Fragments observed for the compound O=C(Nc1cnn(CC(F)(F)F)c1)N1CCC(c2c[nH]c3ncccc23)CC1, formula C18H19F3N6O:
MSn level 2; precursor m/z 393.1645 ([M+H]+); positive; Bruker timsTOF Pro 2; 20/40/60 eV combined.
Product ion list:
above 30% of base peak:
202.134 [C12H16N3+]	393.165 [C18H20F3N6O+]
5-30%:
82.065 [C5H8N+]	119.061 [C7H7N2+]	120.068	121.076	145.077	147.092 [C9H11N2+]	192.038 [C6H5F3N3O+]	200.082 [C11H10N3O+]
below 5%:
84.081 [C5H10N+]	228.114 [C13H14N3O+]
Collision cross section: 176.2
